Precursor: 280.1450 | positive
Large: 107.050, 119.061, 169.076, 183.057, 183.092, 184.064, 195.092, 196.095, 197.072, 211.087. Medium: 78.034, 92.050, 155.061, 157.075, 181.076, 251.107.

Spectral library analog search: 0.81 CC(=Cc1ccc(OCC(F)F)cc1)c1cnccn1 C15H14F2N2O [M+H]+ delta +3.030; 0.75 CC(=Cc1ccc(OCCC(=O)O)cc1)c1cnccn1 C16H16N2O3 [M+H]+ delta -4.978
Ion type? [M+H]+
Candidate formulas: C17H17N3O (+2.0 ppm), C7H15F2N9O (+3.4 ppm), C15H22NO2P (-3.9 ppm), C13H23ClFNO2 (-8.6 ppm), C11H22ClN3O3 (+9.9 ppm); 15 CHNOPSFCl formulas within 10 ppm
From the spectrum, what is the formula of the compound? C17H17N3O
Label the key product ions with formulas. 211.087 C13H11N2O+, 197.072 C12H9N2O+, 195.092 C13H11N2+, 183.092 C12H11N2+, 181.076 C12H9N2+, 169.076 C11H9N2+, 119.061 C7H7N2+, 107.050 C7H7O+
Annotated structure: CC(=Cc1cccc(OCCCC#N)c1)c1cnccn1
Instrument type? Bruker timsTOF Pro 2
Collision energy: 40 eV
CCS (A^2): 162.5
